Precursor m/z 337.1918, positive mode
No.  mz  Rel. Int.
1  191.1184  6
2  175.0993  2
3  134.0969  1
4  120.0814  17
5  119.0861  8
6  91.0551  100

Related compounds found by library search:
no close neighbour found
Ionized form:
[M+H]+
What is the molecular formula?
C21H24N2O2
What's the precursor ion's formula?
C21H25N2O2+
Assign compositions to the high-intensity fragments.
191.1184 C11H15N2O+, 120.0814 C8H10N+, 119.0861 C9H11+, 91.0551 C7H7+
Output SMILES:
CCC(C(=O)NC1CCN(Cc2ccccc2)C1=O)c1ccccc1
Title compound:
N-(1-benzyl-2-oxopyrrolidin-3-yl)-2-phenylbutanamide
Instrument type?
Bruker timsTOF Pro 2
Collision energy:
40 eV
CCS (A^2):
185.7
